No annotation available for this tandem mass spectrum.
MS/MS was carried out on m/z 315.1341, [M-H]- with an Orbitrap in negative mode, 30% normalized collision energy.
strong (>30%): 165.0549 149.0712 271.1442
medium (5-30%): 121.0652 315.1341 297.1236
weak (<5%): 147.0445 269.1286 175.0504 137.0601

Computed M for [M-H]-: 315.1341 + 1.0073 = 316.1414
21 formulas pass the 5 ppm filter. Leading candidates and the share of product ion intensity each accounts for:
C12H21ClN6O2 -0.2 ppm, 82%
C11H21N6O3P +0.3 ppm, 83%
C10H17FN8O3 +1.9 ppm, 83%
C15H22F2N2OS -2.3 ppm, 83%
C17H20N2O4 -2.9 ppm, 100%
The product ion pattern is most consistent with C17H20N2O4 (mass error -2.9 ppm, RDBE 9).
Assign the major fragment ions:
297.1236 C17H17N2O3-, loss of water (H2O)
271.1442 C16H19N2O2-, loss of carbon dioxide (CO2)
269.1286 C16H17N2O2-, loss of formic acid (or H2O + CO) (CH2O2)
165.0549 C9H9O3-, loss of C8H10N2O
149.0712 C8H9N2O-, loss of C9H10O3
147.0445 C9H7O2-, loss of C8H12N2O2
121.0652 C8H9O-, loss of C9H10N2O3
Correct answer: CC(=O)Nc1ccc(NC(=O)C2CC(C)=CCC2C(=O)O)cc1 with formula C17H20N2O4
Note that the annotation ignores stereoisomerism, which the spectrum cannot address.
